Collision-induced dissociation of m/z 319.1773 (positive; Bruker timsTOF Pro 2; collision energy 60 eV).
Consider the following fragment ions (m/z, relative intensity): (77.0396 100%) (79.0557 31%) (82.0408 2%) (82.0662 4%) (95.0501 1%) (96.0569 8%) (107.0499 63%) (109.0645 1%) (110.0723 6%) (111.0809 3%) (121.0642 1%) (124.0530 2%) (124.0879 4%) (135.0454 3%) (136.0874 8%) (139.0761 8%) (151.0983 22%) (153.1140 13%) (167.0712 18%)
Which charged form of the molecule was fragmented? [M+H]+
So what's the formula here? C16H22N4O3
Any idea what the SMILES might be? COC(=O)c1oc(C(C)N2CCC(c3nnc[nH]3)CC2)cc1C
